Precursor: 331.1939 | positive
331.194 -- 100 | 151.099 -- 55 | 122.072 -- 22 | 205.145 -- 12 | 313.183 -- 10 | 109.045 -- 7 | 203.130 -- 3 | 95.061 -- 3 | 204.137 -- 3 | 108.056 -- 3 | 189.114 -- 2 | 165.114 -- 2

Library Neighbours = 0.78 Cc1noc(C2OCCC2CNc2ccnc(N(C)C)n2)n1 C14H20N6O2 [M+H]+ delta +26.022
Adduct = [M+H]+
Neutral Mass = 330.1856
Formula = C18H23FN4O
Fragments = 313.183 C18H22FN4+; 109.045 C7H6F+
Diagnostic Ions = 109.045 = fluorobenzyl
Groups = alcohol; benzene ring; piperidine; pyrimidine; aryl fluoride
Smiles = CN(C)c1nccc(N2CCC(O)(Cc3cccc(F)c3)CC2)n1
Instrument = Bruker timsTOF Pro 2
Collision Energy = 20/40/60 eV combined
Ccs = 182.5
